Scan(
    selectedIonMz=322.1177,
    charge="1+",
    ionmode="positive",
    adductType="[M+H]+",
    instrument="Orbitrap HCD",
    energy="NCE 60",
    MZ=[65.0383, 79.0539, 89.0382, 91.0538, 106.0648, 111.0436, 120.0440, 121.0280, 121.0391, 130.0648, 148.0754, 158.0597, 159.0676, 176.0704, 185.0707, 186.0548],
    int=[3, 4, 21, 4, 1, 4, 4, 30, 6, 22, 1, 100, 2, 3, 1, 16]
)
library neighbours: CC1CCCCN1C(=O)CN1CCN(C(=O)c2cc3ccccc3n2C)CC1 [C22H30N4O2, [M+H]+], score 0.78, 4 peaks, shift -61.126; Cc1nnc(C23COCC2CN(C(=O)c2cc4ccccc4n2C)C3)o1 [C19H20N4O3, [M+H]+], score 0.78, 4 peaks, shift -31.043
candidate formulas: C9H21ClFN3O6 (+0.4 ppm), C13H24ClN3S2 (+1.3 ppm), C16H17F2N3S (-2.2 ppm), C18H15N3O3 (-2.9 ppm); 26 CHNOPSFCl formulas within 5 ppm
formula: C18H15N3O3
fragments: 158.0597 C10H8NO+; 130.0648 C9H8N+; 89.0382 C7H5+
smiles: Cn1c(=O)cc(C(=O)Nc2ccc(C(N)=O)cc2)c2ccccc21
